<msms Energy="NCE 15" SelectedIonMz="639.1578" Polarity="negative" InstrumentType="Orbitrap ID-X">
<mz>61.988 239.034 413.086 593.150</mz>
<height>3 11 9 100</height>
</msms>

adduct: [M+HCOO]-
formula: C27H30O15
smiles: O=c1cc(-c2ccc(O)cc2)oc2c(C3OC(CO)C(O)C(O)C3O)c(O)c(C3OC(CO)C(O)C(O)C3O)c(O)c12
name: Vicenin 2
